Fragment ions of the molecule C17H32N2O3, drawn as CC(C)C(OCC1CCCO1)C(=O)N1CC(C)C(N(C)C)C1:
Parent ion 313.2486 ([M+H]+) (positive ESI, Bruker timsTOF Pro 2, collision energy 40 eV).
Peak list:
m/z (Th)     RA           annotation
271.201      69           C14H27N2O3+
187.144      143          C9H19N2O2+
183.186      82           C11H23N2+
169.134      79           C9H17N2O+
155.118      237          C8H15N2O+
141.139      88           C8H17N2+
138.128      96           C9H16N+
129.139      108          C7H17N2+
127.087      102          C6H11N2O+
113.071      985          C5H9N2O+
112.112      259          C7H14N+
110.060      140          C6H8NO+
87.092       144          C4H11N2+
85.065       1000         C5H9O+
84.081       279          C5H10N+
83.050       58           C5H7O+
82.066       86           C5H8N+
70.066       65           C4H8N+
67.055       265          C5H7+
CCS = 171.9
